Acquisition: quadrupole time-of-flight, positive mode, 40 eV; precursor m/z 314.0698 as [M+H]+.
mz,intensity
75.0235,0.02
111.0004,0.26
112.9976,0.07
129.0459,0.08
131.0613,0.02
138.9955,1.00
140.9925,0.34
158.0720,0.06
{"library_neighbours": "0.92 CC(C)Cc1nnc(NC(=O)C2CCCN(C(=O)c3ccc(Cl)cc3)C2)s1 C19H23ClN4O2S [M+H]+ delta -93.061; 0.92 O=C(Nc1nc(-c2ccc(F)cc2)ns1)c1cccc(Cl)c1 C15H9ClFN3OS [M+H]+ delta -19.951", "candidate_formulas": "C13H15NO6S (+1.6 ppm), C16H12ClN3O2 (+2.3 ppm), C10H17Cl2N3O4 (+9.3 ppm); 63 CHNOPSFCl formulas within 10 ppm", "formula": "C16H12ClN3O2", "fragments": "158.0720 C9H8N3+; 138.9955 C7H4ClO+; 111.0004 C6H4Cl+", "name": "(4-aminoquinazolin-2-yl)methyl 2-chlorobenzoate", "smiles": "Nc1nc(COC(=O)c2ccccc2Cl)nc2ccccc12"}
